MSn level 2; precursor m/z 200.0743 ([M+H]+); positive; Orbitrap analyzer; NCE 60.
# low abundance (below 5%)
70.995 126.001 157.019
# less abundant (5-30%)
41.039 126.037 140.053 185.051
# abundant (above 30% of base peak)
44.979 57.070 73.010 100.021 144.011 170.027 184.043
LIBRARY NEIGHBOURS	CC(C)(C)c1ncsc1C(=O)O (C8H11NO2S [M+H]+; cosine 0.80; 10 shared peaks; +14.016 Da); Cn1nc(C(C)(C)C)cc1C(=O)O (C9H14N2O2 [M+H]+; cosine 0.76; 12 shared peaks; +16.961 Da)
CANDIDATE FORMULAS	C7H7F2N5 (+0.4 ppm), C9H13NO2S (+1.6 ppm), C6H14FNO3S (-4.1 ppm)
FORMULA	C9H13NO2S
FRAGMENTS	184.043 C8H10NO2S+; 170.027 C7H8NO2S+; 144.011 C5H6NO2S+; 100.021 C4H6NS+; 57.070 C4H9+
SMILES	Cc1nc(C(C)(C)C)sc1C(=O)O
NAME	2-tert-butyl-4-methyl-1,3-thiazole-5-carboxylic acid
